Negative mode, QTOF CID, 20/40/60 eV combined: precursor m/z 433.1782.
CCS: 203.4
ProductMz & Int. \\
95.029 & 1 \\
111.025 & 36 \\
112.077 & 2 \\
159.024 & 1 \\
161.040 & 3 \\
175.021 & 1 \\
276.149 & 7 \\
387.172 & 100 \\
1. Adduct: [M+HCOO]-
2. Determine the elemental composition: C21H25FN2O4
3. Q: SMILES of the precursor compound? CC(C)C(=O)NC1CCN(C(=O)c2ccc(COc3ccc(F)cc3)o2)CC1
